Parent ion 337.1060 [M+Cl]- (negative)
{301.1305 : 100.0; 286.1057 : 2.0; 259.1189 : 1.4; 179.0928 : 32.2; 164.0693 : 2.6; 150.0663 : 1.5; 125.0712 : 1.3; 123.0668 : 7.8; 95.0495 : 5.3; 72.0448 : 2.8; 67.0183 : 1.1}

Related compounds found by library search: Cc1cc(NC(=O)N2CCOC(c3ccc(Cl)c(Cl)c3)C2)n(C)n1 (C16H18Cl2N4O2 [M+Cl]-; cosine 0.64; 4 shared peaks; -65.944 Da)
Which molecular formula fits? C15H18N4O3
Top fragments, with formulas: 179.0928 C8H11N4O-; 123.0668 C5H7N4-; 95.0495 C6H7O-
Can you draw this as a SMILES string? Cc1cc(C(=O)Nc2nn(C)c3c2CC(C)C(=O)N3)c(C)o1
Instrument: Orbitrap ID-X
Collision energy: merged NCE 15/20/60
